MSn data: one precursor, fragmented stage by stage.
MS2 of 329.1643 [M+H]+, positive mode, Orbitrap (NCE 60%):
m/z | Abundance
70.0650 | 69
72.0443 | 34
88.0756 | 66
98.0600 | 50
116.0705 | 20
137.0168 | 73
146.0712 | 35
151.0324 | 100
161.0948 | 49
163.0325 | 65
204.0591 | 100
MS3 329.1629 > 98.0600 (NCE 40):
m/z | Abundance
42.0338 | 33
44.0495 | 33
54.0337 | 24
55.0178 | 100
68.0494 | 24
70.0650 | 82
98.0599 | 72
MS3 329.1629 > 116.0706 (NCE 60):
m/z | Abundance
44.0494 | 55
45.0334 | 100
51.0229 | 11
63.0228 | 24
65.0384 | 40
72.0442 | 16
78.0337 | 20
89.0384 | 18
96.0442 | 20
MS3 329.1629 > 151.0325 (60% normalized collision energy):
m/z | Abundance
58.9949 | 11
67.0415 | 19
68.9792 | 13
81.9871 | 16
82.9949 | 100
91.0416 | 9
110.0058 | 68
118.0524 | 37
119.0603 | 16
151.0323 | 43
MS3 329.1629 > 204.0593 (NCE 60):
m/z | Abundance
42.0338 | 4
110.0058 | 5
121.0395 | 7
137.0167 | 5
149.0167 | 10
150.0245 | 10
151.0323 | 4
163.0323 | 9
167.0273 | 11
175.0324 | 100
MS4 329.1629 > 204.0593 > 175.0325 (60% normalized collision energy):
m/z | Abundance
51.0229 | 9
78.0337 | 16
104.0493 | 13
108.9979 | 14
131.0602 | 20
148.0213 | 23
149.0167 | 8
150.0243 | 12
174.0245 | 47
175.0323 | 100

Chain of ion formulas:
C14H25N4O3S+ -(C9H17N3O2S)-> C5H8NO+
C14H25N4O3S+ -(C7H18N2O3)-> C7H7N2S+
C14H25N4O3S+ -(C4H15NO3)-> C10H10N3S+ -(CH3N)-> C9H7N2S+
{"formula": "C14H24N4O3S", "smiles": "CC(C)NS(=O)(=O)c1cnccc1N1CCN(CCO)CC1", "name": "4-[4-(2-hydroxyethyl)-1-piperazinyl]-N-isopropyl-3-pyridinesulfonamide"}
